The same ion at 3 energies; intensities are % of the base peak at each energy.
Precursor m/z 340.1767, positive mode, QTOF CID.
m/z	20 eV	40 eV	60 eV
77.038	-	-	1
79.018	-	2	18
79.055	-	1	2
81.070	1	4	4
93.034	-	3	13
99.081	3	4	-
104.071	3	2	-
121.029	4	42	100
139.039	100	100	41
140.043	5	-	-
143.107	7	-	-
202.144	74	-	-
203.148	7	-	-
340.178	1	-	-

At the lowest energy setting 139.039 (C7H7O3+) is the base peak; at the highest, 121.029 (C7H5O2+) is.
1. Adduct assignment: [M+H]+
2. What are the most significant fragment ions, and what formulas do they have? 202.144 C10H20NO3+, 139.039 C7H7O3+, 121.029 C7H5O2+, 93.034 C6H5O+, 79.018 C5H3O+
3. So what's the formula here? C17H25NO6
4. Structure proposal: Cc1oc(CN(C)C(=O)C(C)OCC2CCCCO2)cc1C(=O)O
5. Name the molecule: 2-methyl-5-({N-methyl-2-[(oxan-2-yl)methoxy]propanamido}methyl)furan-3-carboxylic acid
